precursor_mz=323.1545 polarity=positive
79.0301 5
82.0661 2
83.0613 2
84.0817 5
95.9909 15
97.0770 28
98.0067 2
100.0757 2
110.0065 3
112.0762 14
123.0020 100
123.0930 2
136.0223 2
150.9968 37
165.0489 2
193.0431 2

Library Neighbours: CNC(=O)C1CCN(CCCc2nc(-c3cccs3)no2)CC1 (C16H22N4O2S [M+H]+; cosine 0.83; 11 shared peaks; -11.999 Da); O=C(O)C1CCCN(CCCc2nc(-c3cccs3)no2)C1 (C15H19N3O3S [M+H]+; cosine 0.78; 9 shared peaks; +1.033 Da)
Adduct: [M+H]+
Formula: C15H22N4O2S
Fragments: 150.9968 C6H3N2OS+; 123.0020 C5H3N2S+; 97.0770 C5H9N2+
Smiles: OCCN1CCN(CCCc2nc(-c3cccs3)no2)CC1
Instrument: Bruker timsTOF Pro 2
Collision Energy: 60 eV
Ccs: 170.2
